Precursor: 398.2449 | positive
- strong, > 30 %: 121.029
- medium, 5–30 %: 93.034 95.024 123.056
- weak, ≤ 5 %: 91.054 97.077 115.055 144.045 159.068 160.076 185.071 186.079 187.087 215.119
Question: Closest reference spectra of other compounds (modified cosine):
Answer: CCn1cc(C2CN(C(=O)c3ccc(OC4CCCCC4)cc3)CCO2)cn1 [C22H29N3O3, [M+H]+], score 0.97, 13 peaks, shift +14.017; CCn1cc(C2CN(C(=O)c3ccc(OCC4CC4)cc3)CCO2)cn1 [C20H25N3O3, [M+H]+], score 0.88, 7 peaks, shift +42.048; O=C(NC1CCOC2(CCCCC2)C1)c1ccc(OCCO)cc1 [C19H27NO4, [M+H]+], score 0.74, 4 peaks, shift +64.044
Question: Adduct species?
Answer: [M+H]+
Question: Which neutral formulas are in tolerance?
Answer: C23H31N3O3 (+2.7 ppm), C20H35N3O3S (-5.8 ppm), C18H40NO4PS (-9.9 ppm); 50 CHNOPSFCl formulas within 10 ppm
Question: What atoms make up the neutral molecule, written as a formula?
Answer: C23H31N3O3
Question: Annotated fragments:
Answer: 121.029 C7H5O2+, 95.024 C4H3N2O+, 93.034 C6H5O+
Question: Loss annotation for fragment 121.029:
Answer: C16H27N3O
Question: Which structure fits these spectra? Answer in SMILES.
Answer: CCn1cc(C2CN(C(=O)c3ccc(OCC4CCCCC4)cc3)CCO2)cn1
Question: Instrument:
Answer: Bruker timsTOF Pro 2
Question: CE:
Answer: 60 eV
Question: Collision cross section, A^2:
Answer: 215.4
